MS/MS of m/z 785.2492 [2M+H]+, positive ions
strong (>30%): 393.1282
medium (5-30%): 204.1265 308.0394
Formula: C19H21FN2O4S
Groups: amide, methoxy, aniline nitrogen, sulfonamide, benzene ring, piperidine, aryl fluoride
Smiles: COc1ccc(S(=O)(=O)Nc2cccc(C(=O)N3CCCCC3)c2)c(F)c1
Name: 2-fluoro-4-methoxy-N-[3-(piperidine-1-carbonyl)phenyl]benzene-1-sulfonamide
Instrument: Bruker timsTOF Pro 2
Collision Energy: 60 eV
Ccs: 268.9
